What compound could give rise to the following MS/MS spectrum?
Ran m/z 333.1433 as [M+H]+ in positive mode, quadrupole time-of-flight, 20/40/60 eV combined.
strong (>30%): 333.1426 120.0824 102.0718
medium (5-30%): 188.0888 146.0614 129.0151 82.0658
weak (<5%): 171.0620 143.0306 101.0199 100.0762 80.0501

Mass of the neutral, [M+H]+ basis: 333.1433 - 1.0073 = 332.1360 Da
Elemental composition C15H19F3N2O3 (+3.8 ppm, RDBE 6), picked from 62 formulas within 10 ppm.
Assigned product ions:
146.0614 C6H9FNO2+, loss of C9H11F2NO
129.0151 C6H3F2O+, loss of C9H17FN2O2
120.0824 C5H11FNO+, loss of C10H9F2NO2
102.0718 C5H9FN+, loss of C10H11F2NO3
82.0658 C5H8N+, loss of C10H12F3NO3
Explained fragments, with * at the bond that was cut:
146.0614 *C(=O)N1CC(F)CC1CO
129.0151 *Oc1ccc(F)cc1F
120.0824 *N1CC(F)CC1CO
102.0718 *CC1CC(F)CN1*
Conclusion: N-[1-(2,4-difluorophenoxy)propan-2-yl]-4-fluoro-2-(hydroxymethyl)pyrrolidine-1-carboxamide, C15H19F3N2O3, CC(COc1ccc(F)cc1F)NC(=O)N1CC(F)CC1CO.
